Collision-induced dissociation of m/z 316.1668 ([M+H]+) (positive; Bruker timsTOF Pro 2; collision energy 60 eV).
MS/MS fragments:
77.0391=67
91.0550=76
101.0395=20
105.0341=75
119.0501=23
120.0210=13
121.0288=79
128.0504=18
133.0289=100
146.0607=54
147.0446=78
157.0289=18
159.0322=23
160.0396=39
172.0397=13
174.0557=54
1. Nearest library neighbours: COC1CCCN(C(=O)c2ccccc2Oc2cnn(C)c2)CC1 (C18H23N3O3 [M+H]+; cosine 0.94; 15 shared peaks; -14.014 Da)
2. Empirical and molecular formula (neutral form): C17H21N3O3
3. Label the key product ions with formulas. 174.0557 C10H8NO2+; 160.0396 C9H6NO2+; 147.0446 C9H7O2+; 146.0607 C9H8NO+; 133.0289 C8H5O2+; 121.0288 C7H5O2+; 105.0341 C7H5O+; 77.0391 C6H5+
4. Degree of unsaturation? 9
5. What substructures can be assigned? amide, benzene ring, pyrazole
6. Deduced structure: CC1COCCN(C(=O)c2ccccc2Oc2cnn(C)c2)C1
